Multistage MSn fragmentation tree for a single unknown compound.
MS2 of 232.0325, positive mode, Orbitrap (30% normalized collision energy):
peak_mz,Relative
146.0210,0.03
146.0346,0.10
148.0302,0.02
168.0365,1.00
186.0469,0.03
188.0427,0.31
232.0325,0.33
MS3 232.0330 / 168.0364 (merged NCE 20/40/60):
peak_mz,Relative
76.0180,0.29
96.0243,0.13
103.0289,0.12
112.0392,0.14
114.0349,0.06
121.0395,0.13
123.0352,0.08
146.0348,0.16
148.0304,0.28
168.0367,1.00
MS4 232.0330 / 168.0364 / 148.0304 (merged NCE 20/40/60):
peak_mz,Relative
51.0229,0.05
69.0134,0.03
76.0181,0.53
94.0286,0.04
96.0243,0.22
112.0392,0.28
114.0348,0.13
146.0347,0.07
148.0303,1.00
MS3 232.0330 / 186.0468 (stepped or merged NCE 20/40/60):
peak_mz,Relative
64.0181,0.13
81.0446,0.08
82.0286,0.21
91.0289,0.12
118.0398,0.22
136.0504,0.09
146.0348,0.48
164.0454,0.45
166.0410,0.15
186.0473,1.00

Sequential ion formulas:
C8H5F3N3O2+, minus CHFO2 gives C7H4F2N3+, minus FH gives C7H3FN3+
Question: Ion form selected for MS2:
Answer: [M+H]+
Question: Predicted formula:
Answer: C8H4F3N3O2
Question: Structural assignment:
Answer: O=C(O)c1nnc2c(C(F)(F)F)cccn12
